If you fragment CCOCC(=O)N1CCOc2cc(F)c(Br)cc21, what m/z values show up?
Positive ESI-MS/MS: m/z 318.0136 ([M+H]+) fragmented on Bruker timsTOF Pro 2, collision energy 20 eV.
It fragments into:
318.014 46 C12H14BrFNO3+
289.983 11 C10H10BrFNO3+
243.977 5 C9H8BrFNO+
239.096 2 C12H14FNO3+
231.977 3 C8H8BrFNO+
229.962 2 C8H6BrFNO+
211.101 100 C11H14FNO2+
211.064 4 C10H10FNO3+
193.053 22 C10H8FNO2+
165.059 2 C9H8FNO+
153.059 3 C8H8FNO+
CCS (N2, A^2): 160.7
